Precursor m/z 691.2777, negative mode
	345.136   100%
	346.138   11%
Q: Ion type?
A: [2M-H]-
Q: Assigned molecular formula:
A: C20H18N4O2
Q: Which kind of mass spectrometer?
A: Bruker timsTOF Pro 2
Q: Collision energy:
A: 20 eV
Q: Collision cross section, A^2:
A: 272.4
